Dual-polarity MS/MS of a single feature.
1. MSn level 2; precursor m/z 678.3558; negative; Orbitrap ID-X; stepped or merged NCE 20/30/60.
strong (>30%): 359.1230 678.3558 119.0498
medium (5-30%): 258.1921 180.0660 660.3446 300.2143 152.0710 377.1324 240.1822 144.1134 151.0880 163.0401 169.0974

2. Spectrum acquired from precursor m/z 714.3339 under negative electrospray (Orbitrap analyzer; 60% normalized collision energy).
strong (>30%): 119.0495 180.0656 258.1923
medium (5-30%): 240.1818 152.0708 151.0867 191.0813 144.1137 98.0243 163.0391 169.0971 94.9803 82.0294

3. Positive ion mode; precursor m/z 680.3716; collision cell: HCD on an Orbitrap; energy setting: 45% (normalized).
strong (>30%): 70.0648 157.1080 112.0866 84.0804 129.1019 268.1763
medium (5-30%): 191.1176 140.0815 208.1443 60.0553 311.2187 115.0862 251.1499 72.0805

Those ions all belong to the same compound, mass 679.3631 from 678.3558 as [M-H]-; 679.3645 from 714.3339 as [M+Cl]-; 679.3643 from 680.3716 as [M+H]+.
formula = C30H49N9O9
fragments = from the [M-H]- precursor, 660.3446 C30H46N9O8-, 300.2143 C12H26N7O2-, 258.1921 C11H24N5O2-, 180.0660 C9H10NO3-, 119.0498 C8H7O-
name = Thymopentin
smiles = CC(C)C(NC(=O)C(CC(=O)O)NC(=O)C(CCCCN)NC(=O)C(N)CCCN=C(N)N)C(=O)NC(Cc1ccc(O)cc1)C(=O)O
